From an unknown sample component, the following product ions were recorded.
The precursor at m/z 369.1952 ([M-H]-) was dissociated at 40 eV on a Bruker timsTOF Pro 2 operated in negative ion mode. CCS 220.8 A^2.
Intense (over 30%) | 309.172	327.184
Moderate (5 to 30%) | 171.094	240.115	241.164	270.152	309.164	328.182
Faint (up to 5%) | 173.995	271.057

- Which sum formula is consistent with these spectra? C20H26N4O3
- Structure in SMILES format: CC(=O)N1CC(O)CC1C(=O)NC(C)c1ccc(-n2nc(C)cc2C)cc1
